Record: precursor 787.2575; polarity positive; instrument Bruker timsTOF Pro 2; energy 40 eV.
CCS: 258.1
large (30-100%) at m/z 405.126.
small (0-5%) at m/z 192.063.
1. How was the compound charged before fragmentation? [2M+Na]+
2. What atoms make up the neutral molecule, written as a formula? C18H20F2N2O5
3. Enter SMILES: Fc1ccc(F)c2c1OC1CN(C(=O)NC3CCC(C(=O)O)CC3)CC1O2
